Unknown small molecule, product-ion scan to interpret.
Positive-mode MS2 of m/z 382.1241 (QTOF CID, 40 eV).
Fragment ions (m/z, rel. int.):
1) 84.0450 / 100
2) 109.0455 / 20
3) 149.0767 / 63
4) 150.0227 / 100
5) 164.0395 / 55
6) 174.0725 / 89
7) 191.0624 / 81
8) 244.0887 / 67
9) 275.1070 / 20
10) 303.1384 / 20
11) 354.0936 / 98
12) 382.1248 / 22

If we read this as [M+H]+, the neutral should be 382.1241 - 1.0073 = 381.1168 Da.
Mass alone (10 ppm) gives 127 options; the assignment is C17H20FN3O4S, error +2.5 ppm, RDBE 9.
Here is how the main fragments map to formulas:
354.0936 C15H17FN3O4S+, loss of ethylene (C2H4)
244.0887 C13H11FN3O+, loss of C4H10O3S
191.0624 C10H8FN2O+, loss of C7H13NO3S
150.0227 C4H8NO3S+, loss of C13H13FN2O
84.0450 C4H6NO+, loss of C13H15FN2O3S
Fragment-to-structure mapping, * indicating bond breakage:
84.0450 *C1CN(*)CCO1
Our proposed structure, CS(=O)(=O)N1CCOC(c2nnc(C3(c4cccc(F)c4)CCC3)o2)C1, matches the formula C17H20FN3O4S.
